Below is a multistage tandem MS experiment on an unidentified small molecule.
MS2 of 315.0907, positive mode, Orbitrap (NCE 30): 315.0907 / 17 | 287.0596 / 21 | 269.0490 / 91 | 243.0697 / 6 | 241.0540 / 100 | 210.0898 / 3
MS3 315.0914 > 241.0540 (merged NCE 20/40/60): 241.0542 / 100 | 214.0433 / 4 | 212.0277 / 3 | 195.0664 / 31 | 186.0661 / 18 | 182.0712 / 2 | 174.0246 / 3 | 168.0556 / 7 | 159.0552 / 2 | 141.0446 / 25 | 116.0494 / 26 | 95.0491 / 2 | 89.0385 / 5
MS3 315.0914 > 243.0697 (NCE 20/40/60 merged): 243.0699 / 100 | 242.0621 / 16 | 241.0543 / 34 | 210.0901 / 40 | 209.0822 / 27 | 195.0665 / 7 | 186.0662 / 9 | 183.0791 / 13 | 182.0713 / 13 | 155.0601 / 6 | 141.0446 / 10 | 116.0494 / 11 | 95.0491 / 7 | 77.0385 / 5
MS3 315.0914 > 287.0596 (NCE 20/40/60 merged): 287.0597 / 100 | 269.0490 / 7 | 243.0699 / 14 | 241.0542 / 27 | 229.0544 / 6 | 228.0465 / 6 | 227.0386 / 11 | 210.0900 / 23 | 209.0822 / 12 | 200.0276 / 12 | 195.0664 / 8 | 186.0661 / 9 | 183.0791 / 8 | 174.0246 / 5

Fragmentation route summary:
C15H15N4O2S+ -(C3H6O2)-> C12H9N4S+
C15H15N4O2S+ -(C3H4O2)-> C12H11N4S+
C15H15N4O2S+ -(C2H4)-> C13H11N4O2S+
ADDUCT: [M+H]+
FORMULA: C15H14N4O2S
SMILES: CCOC(=O)CSc1ncnc2c1cnn2-c1ccccc1
